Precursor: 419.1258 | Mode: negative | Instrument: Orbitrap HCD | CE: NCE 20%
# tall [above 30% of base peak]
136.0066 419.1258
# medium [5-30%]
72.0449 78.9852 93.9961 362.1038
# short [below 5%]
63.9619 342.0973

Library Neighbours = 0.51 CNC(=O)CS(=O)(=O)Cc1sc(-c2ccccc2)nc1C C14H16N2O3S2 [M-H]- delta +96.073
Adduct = [M-H]-
Candidate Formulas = C18H23F3N2O4S (0.0 ppm), C11H27Cl2N8O3P (+2.4 ppm), C15H21F5N2O6 (+2.6 ppm), C14H27Cl2FN4O5 (-2.8 ppm); 111 CHNOPSFCl formulas within 5 ppm
Formula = C18H23F3N2O4S
Smiles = CNC(=O)CS(=O)(=O)C1CCN(C(=O)CCc2ccc(C(F)(F)F)cc2)CC1
